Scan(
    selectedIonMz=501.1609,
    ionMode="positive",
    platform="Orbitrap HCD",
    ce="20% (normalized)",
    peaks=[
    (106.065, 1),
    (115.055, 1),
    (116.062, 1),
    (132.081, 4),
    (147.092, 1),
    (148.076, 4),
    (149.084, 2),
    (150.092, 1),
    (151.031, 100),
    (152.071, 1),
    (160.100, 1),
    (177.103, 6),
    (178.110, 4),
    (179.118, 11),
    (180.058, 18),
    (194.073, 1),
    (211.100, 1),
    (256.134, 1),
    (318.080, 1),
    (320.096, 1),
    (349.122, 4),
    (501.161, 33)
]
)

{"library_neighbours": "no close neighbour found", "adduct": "[M+H]+", "formula": "C26H29ClN2O4S", "precursor_ion": "C26H30ClN2O4S+", "smiles": "COc1ccc(S(=O)(=O)N(CCO)c2ccccc2CN(C)CC=Cc2ccc(Cl)cc2)cc1", "name": "kn-93"}
